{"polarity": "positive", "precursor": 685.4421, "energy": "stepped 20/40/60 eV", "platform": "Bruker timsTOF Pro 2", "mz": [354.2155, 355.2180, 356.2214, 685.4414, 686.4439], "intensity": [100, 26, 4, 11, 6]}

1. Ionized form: [2M+Na]+
2. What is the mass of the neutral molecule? 331.2260
3. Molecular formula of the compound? C19H29N3O2
4. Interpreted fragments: 354.2155 C19H29N3NaO2+
5. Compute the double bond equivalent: 7
